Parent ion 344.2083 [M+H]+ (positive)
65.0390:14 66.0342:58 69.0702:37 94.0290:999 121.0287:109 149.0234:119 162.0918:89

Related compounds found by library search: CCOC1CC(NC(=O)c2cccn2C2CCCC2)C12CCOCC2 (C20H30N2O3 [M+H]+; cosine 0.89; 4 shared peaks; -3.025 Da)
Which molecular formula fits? C18H25N5O2
Give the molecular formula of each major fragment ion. 149.0234 C6H3N3O2+, 121.0287 C7H5O2+, 94.0290 C5H4NO+
Predicted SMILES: O=C(c1cccn1C1CCCC1)N1CCCC(O)(Cn2ccnn2)C1
Which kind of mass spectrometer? Bruker timsTOF Pro 2
Which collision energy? 60 eV
CCS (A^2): 179.2
